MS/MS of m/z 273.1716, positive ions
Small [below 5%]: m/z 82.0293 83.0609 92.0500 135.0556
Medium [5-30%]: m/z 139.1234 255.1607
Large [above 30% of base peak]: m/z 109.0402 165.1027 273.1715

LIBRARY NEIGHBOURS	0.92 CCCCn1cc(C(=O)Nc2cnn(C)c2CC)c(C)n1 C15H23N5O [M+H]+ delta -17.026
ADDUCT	[M+H]+
FORMULA	C15H20N4O
NEUTRAL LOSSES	H2O (water) to 255.1607
SMILES	C(C(C)C)n1ncc(C(=O)Nc2cc(C)ccn2)c1C
INSTRUMENT	Bruker timsTOF Pro 2
COLLISION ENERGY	stepped 20/40/60 eV
CCS	169.9
